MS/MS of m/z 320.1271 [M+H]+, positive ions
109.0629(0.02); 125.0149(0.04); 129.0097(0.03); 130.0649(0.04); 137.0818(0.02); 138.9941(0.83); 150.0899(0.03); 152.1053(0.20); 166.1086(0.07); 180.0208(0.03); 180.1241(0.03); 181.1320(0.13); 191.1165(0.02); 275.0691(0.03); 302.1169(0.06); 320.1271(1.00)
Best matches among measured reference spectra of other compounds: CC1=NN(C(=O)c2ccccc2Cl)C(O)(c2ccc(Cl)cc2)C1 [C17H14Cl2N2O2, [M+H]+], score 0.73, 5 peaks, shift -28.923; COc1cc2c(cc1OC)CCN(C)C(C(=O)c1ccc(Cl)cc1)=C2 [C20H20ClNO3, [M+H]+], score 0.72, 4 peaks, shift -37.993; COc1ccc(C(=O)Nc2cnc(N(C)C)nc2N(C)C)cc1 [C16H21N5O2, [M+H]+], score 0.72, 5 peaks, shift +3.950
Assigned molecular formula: C15H18ClN5O
What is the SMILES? CN(C)c1ncc(NC(=O)c2ccccc2Cl)c(N(C)C)n1
Instrument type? Orbitrap ID-X
Collision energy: stepped or merged NCE 20/45/60
